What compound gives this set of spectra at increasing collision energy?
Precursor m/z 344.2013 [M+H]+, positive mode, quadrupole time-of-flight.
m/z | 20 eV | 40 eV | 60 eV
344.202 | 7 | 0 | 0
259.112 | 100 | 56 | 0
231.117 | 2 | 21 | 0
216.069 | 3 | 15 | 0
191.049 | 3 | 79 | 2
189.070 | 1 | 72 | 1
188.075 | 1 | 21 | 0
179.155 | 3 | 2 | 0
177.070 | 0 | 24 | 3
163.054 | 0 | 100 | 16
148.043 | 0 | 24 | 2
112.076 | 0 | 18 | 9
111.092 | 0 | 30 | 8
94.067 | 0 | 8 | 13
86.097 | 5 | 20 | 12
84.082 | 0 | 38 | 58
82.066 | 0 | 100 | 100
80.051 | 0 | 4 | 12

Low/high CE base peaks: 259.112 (C11H19N2O3S+) / 82.066 (C5H8N+).
1. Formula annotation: C16H29N3O3S
2. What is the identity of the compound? N-(pent-4-en-2-yl)-1-(piperidine-1-sulfonyl)piperidine-4-carboxamide
3. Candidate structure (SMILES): C=CCC(C)NC(=O)C1CCN(S(=O)(=O)N2CCCCC2)CC1
